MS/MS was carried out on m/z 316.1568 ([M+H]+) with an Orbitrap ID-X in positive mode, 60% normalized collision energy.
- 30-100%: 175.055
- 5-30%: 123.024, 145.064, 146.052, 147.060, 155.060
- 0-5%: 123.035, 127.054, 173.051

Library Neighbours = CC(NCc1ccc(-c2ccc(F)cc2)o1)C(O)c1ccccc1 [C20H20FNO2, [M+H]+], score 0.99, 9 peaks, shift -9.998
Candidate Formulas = C16H18FN5O (0.0 ppm), C10H26ClN5O2S (-0.2 ppm), C8H22FN7O3S (+2.0 ppm), C13H19F2N5O2 (-3.7 ppm); 16 CHNOPSFCl formulas within 5 ppm
Formula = C16H18FN5O
Rdbe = 10
Smiles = CCCCn1nnnc1NCc1ccc(-c2ccc(F)cc2)o1
